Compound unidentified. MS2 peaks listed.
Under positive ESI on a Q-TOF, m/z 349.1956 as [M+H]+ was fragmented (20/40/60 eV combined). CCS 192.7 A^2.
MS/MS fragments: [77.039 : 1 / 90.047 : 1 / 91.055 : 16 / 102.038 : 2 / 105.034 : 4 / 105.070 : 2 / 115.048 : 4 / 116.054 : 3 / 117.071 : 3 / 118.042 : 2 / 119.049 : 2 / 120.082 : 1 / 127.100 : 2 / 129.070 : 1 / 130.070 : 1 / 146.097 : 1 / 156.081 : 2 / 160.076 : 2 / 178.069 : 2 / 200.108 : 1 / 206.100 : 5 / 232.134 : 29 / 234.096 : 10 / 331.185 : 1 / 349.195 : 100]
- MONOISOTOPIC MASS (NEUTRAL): 348.1871
- Any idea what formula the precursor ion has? C19H29N2O2S+
- Fragment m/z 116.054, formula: C5H10NS+
- Which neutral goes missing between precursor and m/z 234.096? C6H13NO
- Key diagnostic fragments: 105.034 = benzoyl, 91.055 = benzyl/tropylium
- Molecular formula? C19H28N2O2S
- Structural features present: amide, alcohol, tertiary amine, thioether, benzene ring, piperidine
- Tentative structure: C(=O)(c1ccc(CN2CCC(CO)CC2)cc1)N1CCCSCC1
